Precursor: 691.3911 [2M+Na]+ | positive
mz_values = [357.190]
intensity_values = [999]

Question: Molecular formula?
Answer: C17H26N4O3
Question: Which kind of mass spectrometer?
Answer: Bruker timsTOF Pro 2
Question: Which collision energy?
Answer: 40 eV
Question: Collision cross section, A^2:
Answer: 255.3
